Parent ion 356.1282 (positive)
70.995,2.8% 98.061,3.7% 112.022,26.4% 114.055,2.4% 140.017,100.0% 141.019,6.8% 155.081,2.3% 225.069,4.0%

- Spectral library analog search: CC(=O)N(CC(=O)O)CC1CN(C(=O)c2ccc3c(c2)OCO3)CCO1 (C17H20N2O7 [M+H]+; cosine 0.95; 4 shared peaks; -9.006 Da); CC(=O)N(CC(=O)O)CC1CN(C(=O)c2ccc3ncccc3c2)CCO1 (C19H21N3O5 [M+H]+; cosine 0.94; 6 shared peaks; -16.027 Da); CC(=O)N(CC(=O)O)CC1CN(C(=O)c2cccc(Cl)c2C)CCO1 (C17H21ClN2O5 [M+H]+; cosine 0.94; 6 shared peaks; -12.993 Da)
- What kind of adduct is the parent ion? [M+H]+
- Best-fit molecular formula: C15H21N3O5S
- Going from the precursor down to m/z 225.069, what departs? C5H9NO3
- Any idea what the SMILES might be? CC(=O)N(CC(=O)O)CC1CN(C(=O)c2sc(C)nc2C)CCO1
- Name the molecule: 2-(N-{[4-(2,4-dimethyl-1,3-thiazole-5-carbonyl)morpholin-2-yl]methyl}acetamido)acetic acid
- Instrument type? Bruker timsTOF Pro 2
- CE: 40 eV
- Collision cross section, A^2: 173.5
